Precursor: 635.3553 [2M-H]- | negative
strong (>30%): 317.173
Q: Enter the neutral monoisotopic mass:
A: 318.1804
Q: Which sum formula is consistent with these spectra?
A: C15H22N6O2
Q: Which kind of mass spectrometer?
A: Bruker timsTOF Pro 2
Q: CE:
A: 20 eV
Q: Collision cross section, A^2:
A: 248.7
